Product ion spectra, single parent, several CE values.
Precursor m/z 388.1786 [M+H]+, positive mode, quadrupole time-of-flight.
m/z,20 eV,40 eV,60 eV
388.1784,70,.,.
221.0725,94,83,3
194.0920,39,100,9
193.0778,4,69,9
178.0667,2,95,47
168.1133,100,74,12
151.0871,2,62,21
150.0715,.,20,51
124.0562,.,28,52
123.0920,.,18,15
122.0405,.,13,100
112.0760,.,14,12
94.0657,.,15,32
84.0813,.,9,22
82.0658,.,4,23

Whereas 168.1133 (C8H14N3O+) is the most intense fragment under gentle conditions, 122.0405 (C7H5FN+) prevails under harsh ones.
Q: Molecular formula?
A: C19H22FN5O3
Q: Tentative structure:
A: Cc1noc(C2CCN(C(=O)NC3CCN(c4ccccc4F)C3=O)CC2)n1
